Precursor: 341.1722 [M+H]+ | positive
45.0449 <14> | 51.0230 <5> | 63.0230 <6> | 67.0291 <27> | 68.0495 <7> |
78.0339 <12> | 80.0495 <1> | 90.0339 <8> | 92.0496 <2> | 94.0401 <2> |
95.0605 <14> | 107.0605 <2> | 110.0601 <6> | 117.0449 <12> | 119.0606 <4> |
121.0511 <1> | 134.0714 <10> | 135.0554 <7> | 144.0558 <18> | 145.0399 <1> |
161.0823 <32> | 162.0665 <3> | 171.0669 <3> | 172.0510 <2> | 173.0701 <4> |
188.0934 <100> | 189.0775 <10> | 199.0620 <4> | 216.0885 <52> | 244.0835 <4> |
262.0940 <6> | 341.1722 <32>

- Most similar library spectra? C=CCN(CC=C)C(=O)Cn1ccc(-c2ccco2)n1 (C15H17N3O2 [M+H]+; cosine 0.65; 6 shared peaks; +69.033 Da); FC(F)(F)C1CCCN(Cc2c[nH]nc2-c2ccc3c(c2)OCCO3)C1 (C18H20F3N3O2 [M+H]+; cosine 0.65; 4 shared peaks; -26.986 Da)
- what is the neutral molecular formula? C17H20N6O2
- 2D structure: Cc1cc(Nc2cc(N)ncn2)c(=O)n2c1C(=O)NC21CCCCC1
- Name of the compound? Tomivosertib
- MS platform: Orbitrap ID-X, MSn scans merged into one pseudo-MS2
- Which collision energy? stepped or merged NCE 20/40/45/60
